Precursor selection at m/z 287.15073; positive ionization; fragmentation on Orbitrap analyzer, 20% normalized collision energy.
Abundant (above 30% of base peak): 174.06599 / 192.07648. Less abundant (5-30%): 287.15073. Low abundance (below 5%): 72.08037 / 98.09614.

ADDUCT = [M+H]+
FORMULA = C15H18N4O2
SMILES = Cc1cc(C)n2ncc(C(=O)N3CCOCC34CC4)c2n1
